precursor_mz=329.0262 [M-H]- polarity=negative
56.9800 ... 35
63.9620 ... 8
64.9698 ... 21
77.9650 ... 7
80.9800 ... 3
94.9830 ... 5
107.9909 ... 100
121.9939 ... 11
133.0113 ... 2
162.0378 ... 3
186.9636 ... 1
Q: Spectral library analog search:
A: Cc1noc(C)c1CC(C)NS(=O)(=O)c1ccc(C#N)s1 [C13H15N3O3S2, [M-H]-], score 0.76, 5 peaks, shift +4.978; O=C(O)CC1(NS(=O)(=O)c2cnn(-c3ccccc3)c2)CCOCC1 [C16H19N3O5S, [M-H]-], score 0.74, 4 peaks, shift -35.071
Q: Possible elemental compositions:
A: C9H12F2N2O7S (+0.4 ppm), C13H15O6PS (+2.4 ppm), C12H17ClF2O2S2 (+2.5 ppm), C12H14N2O5S2 (-2.8 ppm); 54 CHNOPSFCl formulas within 5 ppm
Q: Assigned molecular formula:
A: C12H14N2O5S2
Q: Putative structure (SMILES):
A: N1(S(=O)(=O)c2ccc(C#N)s2)CCC(OC)(C(=O)O)CC1
Q: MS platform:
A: Orbitrap ID-X
Q: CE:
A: NCE 60
